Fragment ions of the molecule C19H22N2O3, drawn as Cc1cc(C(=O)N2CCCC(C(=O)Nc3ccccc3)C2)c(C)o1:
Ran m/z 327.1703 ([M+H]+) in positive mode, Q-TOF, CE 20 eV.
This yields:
# Abundant, 30-100%
123.0442 [C7H7O2+],234.1128 [C13H16NO3+],327.1701 [C19H23N2O3+]
# Less abundant, 5-30%
187.1236 [C12H15N2+],206.1177 [C12H16NO2+],231.1129 [C13H15N2O2+]
# Low abundance, 0-5%
178.0863 [C10H12NO2+]
CCS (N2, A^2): 180.2
